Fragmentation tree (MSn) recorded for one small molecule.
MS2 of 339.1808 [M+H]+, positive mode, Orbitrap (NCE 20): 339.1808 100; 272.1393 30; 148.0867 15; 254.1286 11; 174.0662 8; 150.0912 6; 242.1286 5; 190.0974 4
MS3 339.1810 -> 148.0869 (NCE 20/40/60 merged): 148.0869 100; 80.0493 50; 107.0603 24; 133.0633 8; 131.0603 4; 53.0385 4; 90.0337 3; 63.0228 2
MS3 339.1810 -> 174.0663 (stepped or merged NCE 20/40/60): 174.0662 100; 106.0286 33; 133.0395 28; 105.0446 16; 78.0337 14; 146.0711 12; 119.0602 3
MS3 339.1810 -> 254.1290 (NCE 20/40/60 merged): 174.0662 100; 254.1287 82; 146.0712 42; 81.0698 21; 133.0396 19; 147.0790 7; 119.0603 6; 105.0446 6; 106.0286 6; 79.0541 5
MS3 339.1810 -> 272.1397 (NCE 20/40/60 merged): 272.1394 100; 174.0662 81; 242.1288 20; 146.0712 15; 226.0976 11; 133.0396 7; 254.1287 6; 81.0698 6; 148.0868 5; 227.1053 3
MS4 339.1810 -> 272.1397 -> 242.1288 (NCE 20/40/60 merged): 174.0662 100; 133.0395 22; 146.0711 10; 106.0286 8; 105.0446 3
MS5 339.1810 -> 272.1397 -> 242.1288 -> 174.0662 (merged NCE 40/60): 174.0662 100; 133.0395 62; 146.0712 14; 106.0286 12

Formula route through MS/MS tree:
C19H23N4O2+ -(C11H13NO2)-> C8H10N3+
C19H23N4O2+ -(C10H15NO)-> C9H8N3O+
C19H23N4O2+ -(C4H7NO)-> C15H16N3O+
C19H23N4O2+ -(C4H5N)-> C15H18N3O2+ -(CH2O)-> C14H16N3O+ -(C5H8)-> C9H8N3O+
FORMULA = C19H22N4O2
SMILES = Cc1nc2ccc(NC(=O)CC3(n4cccc4)CCOCC3)cc2[nH]1
